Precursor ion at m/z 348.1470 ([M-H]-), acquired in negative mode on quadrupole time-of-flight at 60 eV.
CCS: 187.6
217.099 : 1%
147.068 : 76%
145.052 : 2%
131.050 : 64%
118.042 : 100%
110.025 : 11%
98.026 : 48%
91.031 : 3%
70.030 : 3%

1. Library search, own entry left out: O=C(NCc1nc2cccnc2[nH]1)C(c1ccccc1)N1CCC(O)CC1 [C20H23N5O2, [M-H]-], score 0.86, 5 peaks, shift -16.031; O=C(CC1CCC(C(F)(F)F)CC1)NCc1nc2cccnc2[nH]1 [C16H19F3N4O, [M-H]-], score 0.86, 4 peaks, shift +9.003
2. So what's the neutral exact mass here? 349.1539
3. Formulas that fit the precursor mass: C19H19N5O2 (+1.2 ppm), C14H19F4N5O (+4.9 ppm), C14H25FN3O4P (-6.9 ppm), C13H23F4NO5 (+8.7 ppm); 54 CHNOPSFCl formulas within 10 ppm
4. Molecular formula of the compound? C19H19N5O2
5. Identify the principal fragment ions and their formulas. 147.068 C7H7N4-; 131.050 C9H7O-; 118.042 C6H4N3-; 110.025 C5H4NO2-; 98.026 C4H4NO2-
6. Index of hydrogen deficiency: 13
7. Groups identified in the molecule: amide, lactam, benzene ring, pyridine, imidazole
8. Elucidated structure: O=C(NCc1nc2cccnc2[nH]1)C1CC(=O)N(Cc2ccccc2)C1
